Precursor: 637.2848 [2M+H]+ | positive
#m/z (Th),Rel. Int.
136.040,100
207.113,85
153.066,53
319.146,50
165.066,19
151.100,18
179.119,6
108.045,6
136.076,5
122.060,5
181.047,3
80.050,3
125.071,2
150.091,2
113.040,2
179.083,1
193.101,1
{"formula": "C17H19FN2O3", "precursor_ion": "C34H39F2N4O6+", "smiles": "CCC(CNC(=O)c1ccn(C)c(=O)c1)Oc1ccccc1F", "instrument": "Bruker timsTOF Pro 2", "collision_energy": "60 eV", "ccs": "242.7"}
